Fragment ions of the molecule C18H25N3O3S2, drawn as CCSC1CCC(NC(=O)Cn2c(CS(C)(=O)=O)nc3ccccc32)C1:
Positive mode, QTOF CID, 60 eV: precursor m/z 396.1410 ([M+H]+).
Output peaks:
#mz int ion
82.066 147 C5H8N+
131.061 835 C8H7N2+
133.076 999 C8H9N2+
145.076 488 C9H9N2+
146.084 910 C9H10N2+
173.071 251 C10H9N2O+
188.082 73 C10H10N3O+
190.098 361 C10H12N3O+
216.113 291 C12H14N3O+
256.145 179 C15H18N3O+
Ion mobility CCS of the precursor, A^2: 196.5
